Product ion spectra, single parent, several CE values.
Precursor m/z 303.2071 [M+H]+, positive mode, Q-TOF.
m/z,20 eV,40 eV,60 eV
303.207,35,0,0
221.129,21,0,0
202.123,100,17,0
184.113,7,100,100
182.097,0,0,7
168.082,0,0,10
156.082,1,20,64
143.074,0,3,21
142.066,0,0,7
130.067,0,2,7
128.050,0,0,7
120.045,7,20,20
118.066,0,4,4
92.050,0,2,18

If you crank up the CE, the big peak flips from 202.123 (C13H16NO+) to 184.113 (C13H14N+).
fragments: 221.129 C12H17N2O2+; 202.123 C13H16NO+; 184.113 C13H14N+; 156.082 C11H10N+; 143.074 C10H9N+; 120.045 C7H6NO+; 92.050 C6H6N+
formula: C18H26N2O2
smiles: CC1(O)CCN(C(=O)c2ccccc2NC2CCCCC2)C1
